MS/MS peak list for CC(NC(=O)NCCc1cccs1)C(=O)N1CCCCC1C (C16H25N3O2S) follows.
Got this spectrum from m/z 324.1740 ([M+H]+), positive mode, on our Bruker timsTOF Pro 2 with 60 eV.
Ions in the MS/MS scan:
(100.112;999)
(111.027;227)
(98.097;136)
(83.086;114)
(126.128;104)
(115.050;71)
(77.039;38)
(99.056;32)
(87.056;22)
Collision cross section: 254.1
